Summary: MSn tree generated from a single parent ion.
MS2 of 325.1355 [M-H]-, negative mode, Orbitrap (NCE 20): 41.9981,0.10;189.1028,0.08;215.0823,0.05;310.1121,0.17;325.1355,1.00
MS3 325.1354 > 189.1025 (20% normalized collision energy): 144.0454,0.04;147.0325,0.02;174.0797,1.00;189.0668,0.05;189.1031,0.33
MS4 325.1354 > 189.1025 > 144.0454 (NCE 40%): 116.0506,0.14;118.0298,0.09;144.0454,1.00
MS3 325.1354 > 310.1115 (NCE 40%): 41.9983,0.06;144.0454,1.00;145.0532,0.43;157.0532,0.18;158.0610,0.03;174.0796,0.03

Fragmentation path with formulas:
C19H18FN2O2- -(C8H5FO)-> C11H13N2O- -(C2H7N)-> C9H6NO-
C19H18FN2O2- -(CH3)-> C18H15FN2O2-
{"formula": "C19H19FN2O2", "smiles": "COc1ccc2[nH]cc(CCNC(=O)Cc3ccc(F)cc3)c2c1"}
